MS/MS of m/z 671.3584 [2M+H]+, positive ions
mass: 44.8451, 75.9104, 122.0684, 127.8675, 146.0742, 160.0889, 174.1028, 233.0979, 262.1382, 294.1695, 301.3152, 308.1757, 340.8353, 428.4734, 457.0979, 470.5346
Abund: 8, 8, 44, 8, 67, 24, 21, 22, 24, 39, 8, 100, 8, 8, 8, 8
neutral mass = 335.1746
formula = C19H21N5O
precursor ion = C38H43N10O2+
groups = benzene ring; morpholine
smiles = Cc1ccc(-n2nnnc2N2CCOC(C)(c3ccccc3)C2)cc1
name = 2-methyl-4-[1-(4-methylphenyl)-1H-1,2,3,4-tetrazol-5-yl]-2-phenylmorpholine
instrument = Bruker timsTOF Pro 2
collision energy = 60 eV
ccs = 253.4
